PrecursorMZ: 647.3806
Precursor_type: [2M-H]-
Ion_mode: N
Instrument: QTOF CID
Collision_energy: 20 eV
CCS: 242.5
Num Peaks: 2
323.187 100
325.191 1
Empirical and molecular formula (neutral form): C19H24N4O.
